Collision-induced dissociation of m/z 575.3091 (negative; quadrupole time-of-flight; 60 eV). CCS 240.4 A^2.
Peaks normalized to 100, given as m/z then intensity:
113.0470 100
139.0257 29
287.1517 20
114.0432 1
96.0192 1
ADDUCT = [2M-H]-
FORMULA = C15H20N4O2
SMILES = C(C(C)C)C(C(=O)NCc1n[nH]c(=O)[nH]1)c1ccccc1
NAME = 4-methyl-N-[(5-oxo-4,5-dihydro-1H-1,2,4-triazol-3-yl)methyl]-2-phenylpentanamide
